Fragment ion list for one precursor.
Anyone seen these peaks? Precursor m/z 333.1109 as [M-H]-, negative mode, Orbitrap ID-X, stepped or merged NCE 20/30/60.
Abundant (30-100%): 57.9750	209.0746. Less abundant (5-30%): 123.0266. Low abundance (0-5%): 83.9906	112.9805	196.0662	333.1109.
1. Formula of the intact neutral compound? C17H22N2OS2
2. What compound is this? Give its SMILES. O=C1C(CSCc2ccccc2)NC(=S)N1C1CCCCC1
